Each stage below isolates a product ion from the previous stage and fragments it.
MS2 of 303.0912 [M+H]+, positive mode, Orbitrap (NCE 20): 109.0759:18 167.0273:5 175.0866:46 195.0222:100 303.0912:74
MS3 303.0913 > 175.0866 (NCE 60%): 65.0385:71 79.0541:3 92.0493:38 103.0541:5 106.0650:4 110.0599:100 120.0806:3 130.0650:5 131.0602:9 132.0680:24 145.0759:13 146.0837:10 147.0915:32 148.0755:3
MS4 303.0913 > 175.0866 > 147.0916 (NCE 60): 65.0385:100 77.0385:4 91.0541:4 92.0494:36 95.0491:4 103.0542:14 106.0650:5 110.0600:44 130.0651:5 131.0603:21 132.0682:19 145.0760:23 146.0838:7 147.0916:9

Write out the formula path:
C14H15N4O2S+ -(C4H4N2OS)-> C10H11N2O+ -(CO)-> C9H11N2+
Formula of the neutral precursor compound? C14H14N4O2S
2D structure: Cc1ccnc(NC(=O)CC2CSc3nccc(=O)n32)c1
